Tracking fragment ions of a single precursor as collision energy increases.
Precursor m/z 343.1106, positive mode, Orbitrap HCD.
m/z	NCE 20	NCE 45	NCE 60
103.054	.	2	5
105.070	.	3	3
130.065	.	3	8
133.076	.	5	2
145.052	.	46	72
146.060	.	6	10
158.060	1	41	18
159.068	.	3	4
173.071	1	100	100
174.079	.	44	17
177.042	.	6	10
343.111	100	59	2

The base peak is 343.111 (C18H19N2O3S+) when the collision energy is low and 173.071 (C10H9N2O+) when it is high.
- State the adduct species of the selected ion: [M+H]+
- Based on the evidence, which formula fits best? C18H18N2O3S
- Predicted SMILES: Cc1ccc(S(=O)(=O)NCc2cncc(-c3ccco3)c2)cc1C
